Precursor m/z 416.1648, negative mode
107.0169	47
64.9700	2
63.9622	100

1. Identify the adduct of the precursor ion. [M-H]-
2. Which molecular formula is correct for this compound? C21H27N3O4S
3. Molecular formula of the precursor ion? C21H26N3O4S-
4. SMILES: c12cc(NC(=O)Nc3ccccc3OCC)ccc1N(S(=O)(=O)CCC)CCC2
5. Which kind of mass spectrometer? Orbitrap ID-X, MSn scans merged into one pseudo-MS2
6. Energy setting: stepped or merged NCE 15/20/40/60
